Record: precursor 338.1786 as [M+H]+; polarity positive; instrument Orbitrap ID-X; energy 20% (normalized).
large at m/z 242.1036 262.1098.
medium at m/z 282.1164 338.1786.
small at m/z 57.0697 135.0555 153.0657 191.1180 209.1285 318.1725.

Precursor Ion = C16H22F2N5O+
Formula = C16H21F2N5O
Groups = amide, pyrazole
Smiles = Cc1[nH]nc(C(F)F)c1NC(=O)c1cc(C2CC2)n(C(C)(C)C)n1
